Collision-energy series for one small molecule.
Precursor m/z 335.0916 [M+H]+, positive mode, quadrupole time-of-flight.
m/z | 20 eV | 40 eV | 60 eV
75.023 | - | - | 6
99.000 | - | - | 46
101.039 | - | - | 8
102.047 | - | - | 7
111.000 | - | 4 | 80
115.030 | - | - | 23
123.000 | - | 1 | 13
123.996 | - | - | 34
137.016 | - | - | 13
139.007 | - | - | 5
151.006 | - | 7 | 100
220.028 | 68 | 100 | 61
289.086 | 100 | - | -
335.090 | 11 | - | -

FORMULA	C15H15ClN4O3
SMILES	n1(-c2cccc(Cl)c2)nc(C)c(C(=O)N2CCCC2C(=O)O)n1
